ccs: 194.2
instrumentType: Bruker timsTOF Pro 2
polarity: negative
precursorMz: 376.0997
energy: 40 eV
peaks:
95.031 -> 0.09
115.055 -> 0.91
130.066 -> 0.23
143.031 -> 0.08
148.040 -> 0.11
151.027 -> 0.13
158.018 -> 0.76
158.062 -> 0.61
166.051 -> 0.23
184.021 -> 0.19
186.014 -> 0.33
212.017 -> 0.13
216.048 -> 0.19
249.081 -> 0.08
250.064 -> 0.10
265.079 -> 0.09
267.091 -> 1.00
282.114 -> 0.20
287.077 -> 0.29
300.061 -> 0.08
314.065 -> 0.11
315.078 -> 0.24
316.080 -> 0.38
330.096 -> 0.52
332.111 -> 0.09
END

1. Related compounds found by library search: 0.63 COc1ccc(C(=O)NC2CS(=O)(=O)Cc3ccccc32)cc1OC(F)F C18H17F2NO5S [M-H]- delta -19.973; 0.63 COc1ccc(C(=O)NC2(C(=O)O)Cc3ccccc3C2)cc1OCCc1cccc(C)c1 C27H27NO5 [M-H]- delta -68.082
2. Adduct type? [M-H]-
3. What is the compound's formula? C19H17F2NO5
4. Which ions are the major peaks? 330.096 C18H14F2NO3-, 267.091 C13H14FNO4-, 158.062 C10H8NO-, 158.018 C7H4F2O2-, 115.055 C9H7-
5. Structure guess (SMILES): COc1ccc(C(=O)NC2(C(=O)O)Cc3ccccc3C2)cc1OC(F)F
